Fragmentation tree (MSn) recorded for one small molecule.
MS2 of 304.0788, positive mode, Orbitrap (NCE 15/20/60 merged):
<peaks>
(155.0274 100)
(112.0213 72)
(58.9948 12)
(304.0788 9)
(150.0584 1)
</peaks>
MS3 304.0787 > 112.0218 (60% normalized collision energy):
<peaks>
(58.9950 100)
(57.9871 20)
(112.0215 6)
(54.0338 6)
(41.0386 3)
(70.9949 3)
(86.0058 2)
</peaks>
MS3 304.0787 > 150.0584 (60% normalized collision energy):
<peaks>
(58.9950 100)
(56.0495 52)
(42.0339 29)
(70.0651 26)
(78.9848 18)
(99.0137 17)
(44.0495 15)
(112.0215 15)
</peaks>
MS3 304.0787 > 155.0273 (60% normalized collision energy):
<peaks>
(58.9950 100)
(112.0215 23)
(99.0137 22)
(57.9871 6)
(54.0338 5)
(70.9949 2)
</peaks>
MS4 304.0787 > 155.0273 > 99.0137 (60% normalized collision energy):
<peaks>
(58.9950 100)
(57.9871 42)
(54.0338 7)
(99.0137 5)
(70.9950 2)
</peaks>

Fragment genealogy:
C11H18N3O3S2+ -(C6H12N2O3S)-> C5H6NS+
C11H18N3O3S2+ -(C6H6N2OS)-> C5H12NO2S+
C11H18N3O3S2+ -(C5H11NO2S)-> C6H7N2OS+ -(C2H2NO)-> C4H5NS+
{"adduct": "[M+H]+", "formula": "C11H17N3O3S2", "name": "3-methyl-1,1-dioxo-N-[2-(1,3-thiazol-2-yl)ethyl]-1lambda6-thiomorpholine-4-carboxamide", "smiles": "CC1CS(=O)(=O)CCN1C(=O)NCCc1nccs1"}
